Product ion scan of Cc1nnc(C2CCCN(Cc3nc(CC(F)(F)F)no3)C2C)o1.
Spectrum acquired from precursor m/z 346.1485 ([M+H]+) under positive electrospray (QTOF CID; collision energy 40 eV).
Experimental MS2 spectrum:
[194.129] 100
[137.071] 20
[110.097] 13
[165.103] 11
[139.087] 11
[153.103] 10
[125.072] 6
[152.119] 3
[222.086] 3
[151.087] 3
